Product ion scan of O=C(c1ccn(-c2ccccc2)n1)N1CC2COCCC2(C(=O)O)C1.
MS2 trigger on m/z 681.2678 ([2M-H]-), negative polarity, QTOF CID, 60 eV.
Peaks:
strong (>30%): 143.0616 340.1297 296.1386
medium (5-30%): 186.0698
Collision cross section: 243.4
